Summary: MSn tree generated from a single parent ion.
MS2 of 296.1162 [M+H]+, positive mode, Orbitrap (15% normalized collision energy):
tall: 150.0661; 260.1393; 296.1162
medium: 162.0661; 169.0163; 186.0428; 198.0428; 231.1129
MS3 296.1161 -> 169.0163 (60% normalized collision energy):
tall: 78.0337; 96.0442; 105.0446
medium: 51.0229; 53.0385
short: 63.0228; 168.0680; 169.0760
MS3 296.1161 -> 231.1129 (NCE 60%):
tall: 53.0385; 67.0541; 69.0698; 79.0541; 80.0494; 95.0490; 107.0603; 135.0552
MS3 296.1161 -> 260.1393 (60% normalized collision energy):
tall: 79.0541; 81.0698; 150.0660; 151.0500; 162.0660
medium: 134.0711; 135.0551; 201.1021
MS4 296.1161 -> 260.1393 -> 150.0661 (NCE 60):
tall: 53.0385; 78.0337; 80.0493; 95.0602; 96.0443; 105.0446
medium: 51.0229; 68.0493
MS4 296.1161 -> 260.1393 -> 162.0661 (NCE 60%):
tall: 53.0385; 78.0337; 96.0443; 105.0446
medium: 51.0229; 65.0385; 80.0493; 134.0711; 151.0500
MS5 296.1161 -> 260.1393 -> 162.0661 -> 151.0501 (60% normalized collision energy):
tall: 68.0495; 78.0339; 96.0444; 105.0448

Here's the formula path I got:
C14H19ClN3O2+ -(C7H13NO)-> C7H6ClN2O+
C14H19ClN3O2+ -(CH4ClN)-> C13H15N2O2+
C14H19ClN3O2+ -(ClH)-> C14H18N3O2+ -(C7H10O)-> C7H8N3O+
C14H19ClN3O2+ -(ClH)-> C14H18N3O2+ -(C6H10O)-> C8H8N3O+
Based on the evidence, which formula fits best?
C14H18ClN3O2
Output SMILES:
Cc1c(Cl)cncc1NC(=O)N1CCC12CCOCC2
